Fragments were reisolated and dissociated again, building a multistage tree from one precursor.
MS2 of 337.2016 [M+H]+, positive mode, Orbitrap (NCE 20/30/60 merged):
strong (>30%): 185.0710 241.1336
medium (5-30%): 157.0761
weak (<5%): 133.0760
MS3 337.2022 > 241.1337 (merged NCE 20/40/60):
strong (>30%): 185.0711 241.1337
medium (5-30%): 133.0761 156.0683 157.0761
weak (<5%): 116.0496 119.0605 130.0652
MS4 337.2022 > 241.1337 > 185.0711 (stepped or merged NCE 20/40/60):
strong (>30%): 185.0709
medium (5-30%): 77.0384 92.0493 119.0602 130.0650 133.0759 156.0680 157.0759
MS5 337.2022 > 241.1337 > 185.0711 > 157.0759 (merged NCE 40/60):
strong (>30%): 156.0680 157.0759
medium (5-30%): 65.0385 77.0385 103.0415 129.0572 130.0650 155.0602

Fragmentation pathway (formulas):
C20H25N4O+ -(C5H8N2)-> C15H17N2O+ -(C4H8)-> C11H9N2O+ -(CO)-> C10H9N2+
Question: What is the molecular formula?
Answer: C20H24N4O
Question: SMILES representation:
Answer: Cc1c(C2Nc3ccccc3NC3=C2C(=O)CC(C)(C)C3)cnn1C
